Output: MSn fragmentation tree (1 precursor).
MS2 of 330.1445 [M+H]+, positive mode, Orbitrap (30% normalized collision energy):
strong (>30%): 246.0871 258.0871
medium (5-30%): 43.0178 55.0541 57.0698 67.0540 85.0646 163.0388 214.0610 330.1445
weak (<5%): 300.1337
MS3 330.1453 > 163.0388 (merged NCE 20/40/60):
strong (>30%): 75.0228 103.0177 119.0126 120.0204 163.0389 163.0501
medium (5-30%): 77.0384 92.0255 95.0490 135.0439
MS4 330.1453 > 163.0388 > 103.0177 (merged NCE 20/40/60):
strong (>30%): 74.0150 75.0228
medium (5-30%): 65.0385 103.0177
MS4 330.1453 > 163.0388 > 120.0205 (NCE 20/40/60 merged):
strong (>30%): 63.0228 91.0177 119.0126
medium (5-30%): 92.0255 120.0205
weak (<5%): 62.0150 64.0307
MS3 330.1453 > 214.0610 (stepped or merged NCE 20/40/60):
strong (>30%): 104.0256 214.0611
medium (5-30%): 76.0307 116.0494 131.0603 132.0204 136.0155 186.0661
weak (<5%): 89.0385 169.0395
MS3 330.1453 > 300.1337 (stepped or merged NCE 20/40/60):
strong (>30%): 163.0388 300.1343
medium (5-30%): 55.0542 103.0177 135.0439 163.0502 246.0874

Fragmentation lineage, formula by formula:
C17H20N3O4+ -(C8H13N3O)-> C9H7O3+ -(C2H4O2)-> C7H3O+
C17H20N3O4+ -(C8H13N3O)-> C9H7O3+ -(C2H3O)-> C7H4O2+
C17H20N3O4+ -(C6H12O2)-> C11H8N3O2+
C17H20N3O4+ -(CH2O)-> C16H18N3O3+
1. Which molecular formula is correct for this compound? C17H19N3O4
2. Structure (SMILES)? COC(=O)c1ccc(C(=O)Nc2cnn(C3CCOCC3)c2)cc1
